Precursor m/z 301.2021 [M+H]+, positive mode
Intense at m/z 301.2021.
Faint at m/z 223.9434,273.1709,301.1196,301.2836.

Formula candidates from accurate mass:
C17H24N4O (-0.6 ppm), C9H26ClFN8 (-1.6 ppm), C16H28O5 (+3.8 ppm), C14H25FN4O2 (-4.4 ppm); 7 CHNOPSFCl formulas within 5 ppm
Empirical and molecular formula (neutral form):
C17H24N4O
Which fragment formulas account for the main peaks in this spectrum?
273.1709 C15H21N4O+
Write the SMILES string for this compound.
Cc1nc(C2CCC2)cc(N2CCN(C(=O)C3CC3)CC2)n1
Which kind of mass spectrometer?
Orbitrap ID-X
Collision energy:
20% (normalized)
